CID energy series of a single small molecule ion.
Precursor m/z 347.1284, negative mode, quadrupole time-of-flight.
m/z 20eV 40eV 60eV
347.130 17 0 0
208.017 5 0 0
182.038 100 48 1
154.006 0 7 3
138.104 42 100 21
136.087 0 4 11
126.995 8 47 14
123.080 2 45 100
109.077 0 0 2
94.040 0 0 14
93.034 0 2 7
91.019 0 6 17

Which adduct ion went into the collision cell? [M-H]-. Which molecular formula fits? C17H21ClN4O2. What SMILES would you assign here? Clc1cccc2c1OCCC2NC(=O)Nc1cc(CCC)nn1C. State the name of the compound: 1-(8-chloro-3,4-dihydro-2H-1-benzopyran-4-yl)-3-(1-methyl-3-propyl-1H-pyrazol-5-yl)urea.
